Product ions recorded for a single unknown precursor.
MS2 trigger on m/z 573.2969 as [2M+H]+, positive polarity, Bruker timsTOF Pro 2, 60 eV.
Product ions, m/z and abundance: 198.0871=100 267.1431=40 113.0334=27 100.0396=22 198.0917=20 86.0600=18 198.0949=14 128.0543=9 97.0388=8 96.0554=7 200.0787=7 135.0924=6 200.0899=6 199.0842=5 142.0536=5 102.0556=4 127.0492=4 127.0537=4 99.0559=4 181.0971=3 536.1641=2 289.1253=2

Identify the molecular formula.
C12H19FN4O3
Moieties:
amide, secondary amine
In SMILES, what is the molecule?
Cc1noc(COCC(=O)N2CCNCC(C)(F)C2)n1
